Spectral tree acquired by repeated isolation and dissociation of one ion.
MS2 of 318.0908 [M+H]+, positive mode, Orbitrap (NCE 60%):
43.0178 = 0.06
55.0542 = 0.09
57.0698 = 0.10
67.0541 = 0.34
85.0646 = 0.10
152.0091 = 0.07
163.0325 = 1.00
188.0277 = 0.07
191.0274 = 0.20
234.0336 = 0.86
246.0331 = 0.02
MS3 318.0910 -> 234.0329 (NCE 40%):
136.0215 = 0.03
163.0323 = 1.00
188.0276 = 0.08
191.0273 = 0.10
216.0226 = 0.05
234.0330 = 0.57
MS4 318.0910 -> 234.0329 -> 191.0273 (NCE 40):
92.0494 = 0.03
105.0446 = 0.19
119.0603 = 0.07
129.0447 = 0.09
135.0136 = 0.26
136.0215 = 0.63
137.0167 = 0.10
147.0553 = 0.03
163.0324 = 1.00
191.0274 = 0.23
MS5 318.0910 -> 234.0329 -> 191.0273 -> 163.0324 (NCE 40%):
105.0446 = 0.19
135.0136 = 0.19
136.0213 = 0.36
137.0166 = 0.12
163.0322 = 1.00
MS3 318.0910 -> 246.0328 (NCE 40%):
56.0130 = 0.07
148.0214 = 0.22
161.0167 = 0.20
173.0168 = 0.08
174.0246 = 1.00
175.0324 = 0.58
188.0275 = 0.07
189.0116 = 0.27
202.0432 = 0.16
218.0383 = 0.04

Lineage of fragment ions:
C15H16N3O3S+ -(C5H8O)-> C10H8N3O2S+ -(CHNO)-> C9H7N2OS+ -(CO)-> C8H7N2S+
C15H16N3O3S+ -(C4H8O)-> C11H8N3O2S+
{"formula": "C15H15N3O3S", "smiles": "Cn1c(=O)n(CC2CCCO2)c(=O)c2c3cccnc3sc21"}
